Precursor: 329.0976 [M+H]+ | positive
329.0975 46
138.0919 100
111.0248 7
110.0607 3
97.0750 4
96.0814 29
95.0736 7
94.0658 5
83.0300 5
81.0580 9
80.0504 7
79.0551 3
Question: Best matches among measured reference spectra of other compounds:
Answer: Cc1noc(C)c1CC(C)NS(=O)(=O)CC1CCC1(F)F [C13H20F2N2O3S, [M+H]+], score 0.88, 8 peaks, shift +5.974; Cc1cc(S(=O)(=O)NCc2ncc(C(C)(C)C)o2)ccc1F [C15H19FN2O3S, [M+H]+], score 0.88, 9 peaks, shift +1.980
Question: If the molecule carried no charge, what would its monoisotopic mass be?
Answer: 328.0893
Question: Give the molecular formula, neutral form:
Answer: C14H17FN2O4S
Question: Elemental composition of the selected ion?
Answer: C14H18FN2O4S+
Question: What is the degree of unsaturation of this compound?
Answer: 7
Question: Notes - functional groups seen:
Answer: phenol, sulfonamide, benzene ring, aryl fluoride
Question: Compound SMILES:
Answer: c1(C)onc(C)c1CC(C)NS(=O)(=O)c1cc(O)cc(F)c1
Question: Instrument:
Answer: Bruker timsTOF Pro 2
Question: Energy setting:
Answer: 20/40/60 eV combined
Question: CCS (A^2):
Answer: 172.7
